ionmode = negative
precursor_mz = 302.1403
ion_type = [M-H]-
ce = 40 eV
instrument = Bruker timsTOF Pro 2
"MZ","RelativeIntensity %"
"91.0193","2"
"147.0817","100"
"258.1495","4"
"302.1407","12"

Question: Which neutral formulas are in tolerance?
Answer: C17H21NO4 (+1.7 ppm), C18H17N5 (-2.7 ppm), C12H21F4NO3 (+6.0 ppm), C18H22FNS (+6.2 ppm), C10H18FN7O3 (+6.8 ppm); 23 CHNOPSFCl formulas within 10 ppm
Question: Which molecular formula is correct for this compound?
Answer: C17H21NO4
Question: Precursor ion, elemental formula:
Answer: C17H20NO4-
Question: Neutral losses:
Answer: CO2 (carbon dioxide) to 258.1495
Question: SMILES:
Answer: CC1(C)COc2c(C(=O)N3CCC(C(=O)O)CC3)cccc21
